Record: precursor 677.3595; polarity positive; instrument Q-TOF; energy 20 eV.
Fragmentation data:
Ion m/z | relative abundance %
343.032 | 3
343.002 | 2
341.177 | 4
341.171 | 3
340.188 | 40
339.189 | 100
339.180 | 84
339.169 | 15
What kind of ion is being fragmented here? [2M+H]+. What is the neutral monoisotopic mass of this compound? 338.1776. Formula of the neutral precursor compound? C16H26N4O2S. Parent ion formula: C32H53N8O4S2+.
